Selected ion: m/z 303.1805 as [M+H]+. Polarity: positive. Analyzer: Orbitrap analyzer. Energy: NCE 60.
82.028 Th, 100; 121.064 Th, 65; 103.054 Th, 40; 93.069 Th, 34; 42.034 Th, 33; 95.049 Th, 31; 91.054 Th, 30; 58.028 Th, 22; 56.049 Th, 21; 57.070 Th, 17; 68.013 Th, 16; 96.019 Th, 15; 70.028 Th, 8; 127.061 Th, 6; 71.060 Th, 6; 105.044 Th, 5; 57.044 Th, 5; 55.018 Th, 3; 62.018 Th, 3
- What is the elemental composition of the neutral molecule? C16H22N4O2
- 2D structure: CC(c1cccc(O)c1)N(C)C(=O)c1cn(C(C)(C)C)nn1
